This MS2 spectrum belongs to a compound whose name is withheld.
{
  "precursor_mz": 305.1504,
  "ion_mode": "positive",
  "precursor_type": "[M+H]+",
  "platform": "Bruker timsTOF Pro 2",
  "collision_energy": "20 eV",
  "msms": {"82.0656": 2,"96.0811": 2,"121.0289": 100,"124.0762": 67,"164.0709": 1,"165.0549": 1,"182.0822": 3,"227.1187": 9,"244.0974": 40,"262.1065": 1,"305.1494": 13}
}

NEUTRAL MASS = 304.1423
PRECURSOR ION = C16H21N2O4+
FRAGMENTS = 244.0974 C14H14NO3+, 124.0762 C7H10NO+, 121.0289 C7H5O2+
FORMULA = C16H20N2O4
RDBE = 8
GROUPS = amide; alcohol; benzene ring
SMILES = CC(C)c1cnc(COc2ccc(C(=O)NCCO)cc2)o1
